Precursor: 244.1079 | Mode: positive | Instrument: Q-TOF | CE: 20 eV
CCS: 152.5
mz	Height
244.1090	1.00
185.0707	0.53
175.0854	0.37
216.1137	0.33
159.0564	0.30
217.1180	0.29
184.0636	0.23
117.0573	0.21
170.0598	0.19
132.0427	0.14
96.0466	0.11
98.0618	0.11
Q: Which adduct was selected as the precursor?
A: [M+H-CH3OH]+
Q: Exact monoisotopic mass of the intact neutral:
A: 275.1270
Q: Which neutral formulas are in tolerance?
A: C14H17N3O3 (-0.6 ppm), C9H20F3N3OS (-3.9 ppm), C12H14FN7 (-9.6 ppm); 17 CHNOPSFCl formulas within 10 ppm
Q: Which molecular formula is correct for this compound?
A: C14H17N3O3
Q: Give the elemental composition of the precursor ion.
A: C13H14N3O2+
Q: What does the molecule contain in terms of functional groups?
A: lactam, methoxy, aniline nitrogen, benzene ring
Q: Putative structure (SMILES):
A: COCc1nc2cc(NC3CCN(C)C3=O)ccc2o1
